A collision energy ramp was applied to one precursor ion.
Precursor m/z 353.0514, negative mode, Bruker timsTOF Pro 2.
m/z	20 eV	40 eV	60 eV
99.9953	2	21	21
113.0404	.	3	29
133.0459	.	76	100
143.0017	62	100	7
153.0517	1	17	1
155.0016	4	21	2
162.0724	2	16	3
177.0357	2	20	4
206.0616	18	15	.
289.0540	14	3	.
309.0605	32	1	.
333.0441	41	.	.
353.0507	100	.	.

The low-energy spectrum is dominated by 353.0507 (C16H12ClF2N2O3-), the high-energy spectrum by 133.0459 (C9H6F-).
Question: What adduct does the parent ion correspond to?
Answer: [M-H]-
Question: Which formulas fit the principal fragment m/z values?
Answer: 333.0441 C16H11ClFN2O3-, 309.0605 C15H12ClF2N2O-, 289.0540 C15H11ClFN2O-, 177.0357 C10H6FO2-, 162.0724 C10H9FN-, 155.0016 C6H4ClN2O-, 153.0517 C9H7F2-, 143.0017 C5H4ClN2O-
Question: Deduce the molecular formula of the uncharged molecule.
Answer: C16H13ClF2N2O3
Question: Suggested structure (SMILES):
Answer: O=C(O)C1CN(C(=O)c2cc(Cl)c[nH]2)CC1c1ccc(F)cc1F
Question: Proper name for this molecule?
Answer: (3R,4S)-1-(4-chloro-1H-pyrrole-2-carbonyl)-4-(2,4-difluorophenyl)pyrrolidine-3-carboxylic acid
